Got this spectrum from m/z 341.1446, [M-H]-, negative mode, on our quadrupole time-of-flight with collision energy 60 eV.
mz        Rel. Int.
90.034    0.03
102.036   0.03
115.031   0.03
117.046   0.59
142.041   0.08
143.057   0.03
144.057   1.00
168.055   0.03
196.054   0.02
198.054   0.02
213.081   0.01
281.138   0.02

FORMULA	C18H22N4OS
GROUPS	amide; thioether; benzene ring
SMILES	Nc1c(C(=O)N2CCSC3(CCCCC3)C2)nnc2ccccc12
